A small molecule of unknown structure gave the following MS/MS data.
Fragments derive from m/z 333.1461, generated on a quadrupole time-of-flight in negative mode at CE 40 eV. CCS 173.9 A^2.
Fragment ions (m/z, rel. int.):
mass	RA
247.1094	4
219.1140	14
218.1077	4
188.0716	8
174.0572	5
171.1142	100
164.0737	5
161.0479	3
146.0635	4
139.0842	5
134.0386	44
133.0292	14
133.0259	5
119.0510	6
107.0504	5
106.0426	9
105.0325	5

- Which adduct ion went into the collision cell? [M-H]-
- Identify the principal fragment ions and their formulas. 219.1140 C12H15N2O2-, 171.1142 C8H15N2O2-, 134.0386 C8H6O2-, 133.0292 C8H5O2-, 106.0426 C7H6O-
- Which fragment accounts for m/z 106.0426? C7H6O-
- MolecularFormula: C17H22N2O5
- Compound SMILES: CC(CC(=O)O)N1CCN(C(=O)Cc2ccc3c(c2)OCO3)CC1
